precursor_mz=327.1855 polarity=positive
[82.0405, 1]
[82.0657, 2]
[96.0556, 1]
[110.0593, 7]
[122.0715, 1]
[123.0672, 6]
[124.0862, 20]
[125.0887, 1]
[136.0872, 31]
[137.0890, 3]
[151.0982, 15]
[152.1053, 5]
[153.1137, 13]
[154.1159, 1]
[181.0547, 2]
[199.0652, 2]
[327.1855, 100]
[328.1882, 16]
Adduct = [M+H]+
Candidate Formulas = C23H22N2 (-0.2 ppm), C15H26N4O2S (+1.8 ppm), C17H24F2N2O2 (-7.2 ppm), C12H30N4O2S2 (-8.6 ppm); 29 CHNOPSFCl formulas within 10 ppm
Formula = C15H26N4O2S
Groups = sulfonamide
Smiles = O=S(=O)(CCC1CCCCC1)NCc1nnc2n1CCCC2
Instrument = Bruker timsTOF Pro 2
Collision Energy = 20/40/60 eV combined
Ccs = 186.0
